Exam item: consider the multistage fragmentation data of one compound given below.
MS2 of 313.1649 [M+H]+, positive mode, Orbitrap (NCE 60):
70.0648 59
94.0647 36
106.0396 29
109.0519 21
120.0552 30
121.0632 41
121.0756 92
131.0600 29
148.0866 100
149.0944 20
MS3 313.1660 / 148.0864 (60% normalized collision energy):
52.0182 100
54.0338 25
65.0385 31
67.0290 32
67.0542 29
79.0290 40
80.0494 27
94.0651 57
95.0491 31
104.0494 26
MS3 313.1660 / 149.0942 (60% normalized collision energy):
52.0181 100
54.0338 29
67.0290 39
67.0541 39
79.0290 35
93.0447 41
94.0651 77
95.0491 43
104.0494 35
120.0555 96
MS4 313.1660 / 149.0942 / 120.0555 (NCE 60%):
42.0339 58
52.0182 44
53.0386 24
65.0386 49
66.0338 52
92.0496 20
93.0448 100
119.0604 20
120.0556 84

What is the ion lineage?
C17H21N4O2+, minus C9H11NO2 gives C8H10N3+
C17H21N4O2+, minus C9H10NO2 gives C8H11N3+, minus C2H5 gives C6H6N3+
Formula	C17H20N4O2
Smiles	CCOc1ccc(NC(=O)c2cncc(N3CCCC3)n2)cc1
